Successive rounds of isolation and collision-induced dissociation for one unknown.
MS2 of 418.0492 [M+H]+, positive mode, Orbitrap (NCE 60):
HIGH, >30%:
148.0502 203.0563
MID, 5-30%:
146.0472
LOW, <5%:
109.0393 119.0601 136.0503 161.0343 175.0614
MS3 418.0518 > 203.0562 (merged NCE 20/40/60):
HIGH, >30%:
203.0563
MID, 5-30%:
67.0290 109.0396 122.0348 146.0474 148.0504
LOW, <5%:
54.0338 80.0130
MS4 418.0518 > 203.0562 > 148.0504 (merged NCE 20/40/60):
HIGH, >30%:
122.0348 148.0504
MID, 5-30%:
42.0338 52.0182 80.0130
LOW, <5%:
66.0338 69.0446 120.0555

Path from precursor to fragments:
C17H17BrN5O3+ -(C8H10BrNO)-> C9H7N4O2+ -(C2HNO)-> C7H6N3O+
Which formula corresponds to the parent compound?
C17H16BrN5O3
Structural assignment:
Cc1c(C(=O)NCC(O)c2cccc(Br)c2)cnn1-c1ccc(=O)[nH]n1
